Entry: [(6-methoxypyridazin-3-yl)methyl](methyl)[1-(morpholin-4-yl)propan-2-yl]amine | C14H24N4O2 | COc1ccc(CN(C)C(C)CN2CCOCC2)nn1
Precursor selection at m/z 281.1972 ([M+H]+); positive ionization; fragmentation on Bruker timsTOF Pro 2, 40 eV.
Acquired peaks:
(194.1291,3) [C10H16N3O+] (151.0870,33) [C8H11N2O+] (137.0713,14) [C7H9N2O+] (128.1074,100) [C7H14NO+] (123.0568,5) [C6H7N2O+] (98.0968,3) [C6H12N+] (95.0497,3) [C6H7O+] (86.0606,4) [C4H8NO+] (84.0814,11) [C5H10N+]
CCS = 161.6
